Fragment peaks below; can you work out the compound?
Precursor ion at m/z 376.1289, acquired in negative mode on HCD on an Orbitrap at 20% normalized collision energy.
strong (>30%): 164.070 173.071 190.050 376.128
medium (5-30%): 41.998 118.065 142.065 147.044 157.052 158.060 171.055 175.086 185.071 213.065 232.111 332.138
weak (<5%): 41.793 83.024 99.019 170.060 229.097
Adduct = [M-H]-
Neutral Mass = 377.1376
Precursor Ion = C21H18N3O4-
Formula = C21H19N3O4
Groups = carboxylic acid, amide, benzene ring
Smiles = O=C(Cn1nc(-c2ccccc2)ccc1=O)NC(Cc1ccccc1)C(=O)O
